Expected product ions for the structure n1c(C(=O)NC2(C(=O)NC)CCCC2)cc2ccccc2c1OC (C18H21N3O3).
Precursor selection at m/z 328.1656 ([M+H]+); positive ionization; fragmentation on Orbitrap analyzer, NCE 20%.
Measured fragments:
        mz      Abund Annotation
--------------------------------
   204.066          7
   269.128        100 C16H17N2O2+
   297.123         14 C17H17N2O3+
